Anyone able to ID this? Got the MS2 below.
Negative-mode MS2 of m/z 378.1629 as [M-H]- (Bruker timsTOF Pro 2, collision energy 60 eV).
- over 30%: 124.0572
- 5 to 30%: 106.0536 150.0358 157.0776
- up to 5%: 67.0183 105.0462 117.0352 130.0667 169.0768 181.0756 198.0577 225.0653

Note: [M-H]- assumed; M = 378.1629 + 1.0073 = 379.1702 Da.
Taking C22H22FN3O2 from the 80 candidates at 10 ppm (+1.5 ppm error, RDBE 13).
Explaining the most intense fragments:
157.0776 C10H9N2-, loss of C12H12FNO2
150.0358 C8H5FNO-, loss of C14H16N2O
124.0572 C7H7FN-, loss of C15H14N2O2
106.0536 C6H6N2-, loss of C16H15FNO2
It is (2S,3S)-2-(1-benzyl-1H-pyrazol-5-yl)-N-(4-fluoro-2-methylphenyl)oxolane-3-carboxamide, C22H22FN3O2; SMILES string Cc1cc(F)ccc1NC(=O)C1CCOC1c1ccnn1Cc1ccccc1.
